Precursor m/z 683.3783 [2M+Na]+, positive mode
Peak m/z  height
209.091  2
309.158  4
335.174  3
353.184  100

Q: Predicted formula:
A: C19H26N2O3
Q: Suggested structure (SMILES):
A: CC1CCC(NC(=O)C(NC(=O)C2CC2)C(C)O)c2ccccc21
Q: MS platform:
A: Bruker timsTOF Pro 2
Q: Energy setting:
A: 60 eV
Q: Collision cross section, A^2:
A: 263.4
